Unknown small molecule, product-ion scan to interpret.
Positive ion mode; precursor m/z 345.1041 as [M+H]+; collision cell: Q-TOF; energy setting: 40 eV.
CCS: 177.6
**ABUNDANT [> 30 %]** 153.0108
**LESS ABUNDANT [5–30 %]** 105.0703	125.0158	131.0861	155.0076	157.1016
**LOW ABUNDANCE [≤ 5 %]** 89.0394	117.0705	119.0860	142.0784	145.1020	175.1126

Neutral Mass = 344.0961
Fragments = 153.0108 C8H6ClO+; 125.0158 C7H6Cl+
Formula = C15H21ClN2O3S
Groups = amide; sulfonamide; benzene ring; pyrrolidine; aryl chloride
Smiles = Cc1ccc(C(=O)N2CCC(S(=O)(=O)NC(C)C)C2)c(Cl)c1
Name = 1-(2-chloro-4-methylbenzoyl)-N-(propan-2-yl)pyrrolidine-3-sulfonamide
